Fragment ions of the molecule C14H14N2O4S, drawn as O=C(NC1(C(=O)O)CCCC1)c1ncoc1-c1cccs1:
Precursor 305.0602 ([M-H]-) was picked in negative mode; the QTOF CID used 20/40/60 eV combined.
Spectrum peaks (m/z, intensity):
Dominant (>30%): 122.007	150.002	233.075	261.070	305.060
Intermediate (5-30%): 120.999
Minor (<5%): 216.049
Ion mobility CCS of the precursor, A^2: 176.0
